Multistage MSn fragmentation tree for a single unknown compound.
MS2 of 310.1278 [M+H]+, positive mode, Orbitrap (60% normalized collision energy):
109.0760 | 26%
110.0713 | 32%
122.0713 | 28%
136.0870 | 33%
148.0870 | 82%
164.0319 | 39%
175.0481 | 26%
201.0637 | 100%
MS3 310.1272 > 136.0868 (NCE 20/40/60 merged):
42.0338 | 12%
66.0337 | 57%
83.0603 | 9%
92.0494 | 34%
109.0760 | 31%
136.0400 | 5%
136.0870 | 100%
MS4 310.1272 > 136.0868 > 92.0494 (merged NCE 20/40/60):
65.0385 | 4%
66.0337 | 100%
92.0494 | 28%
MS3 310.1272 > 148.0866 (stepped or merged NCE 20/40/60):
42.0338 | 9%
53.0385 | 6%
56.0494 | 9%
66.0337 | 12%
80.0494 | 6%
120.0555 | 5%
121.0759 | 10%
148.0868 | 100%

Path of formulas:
C14H15F3N5+ -(C7H5F3N2)-> C7H10N3+ -(CH4N2)-> C6H6N+
C14H15F3N5+ -(C6H5F3N2)-> C8H10N3+
1. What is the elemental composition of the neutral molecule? C14H14F3N5
2. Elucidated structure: c1cnc(N2CC(Nc3cc(C)ncn3)C2)cc1C(F)(F)F
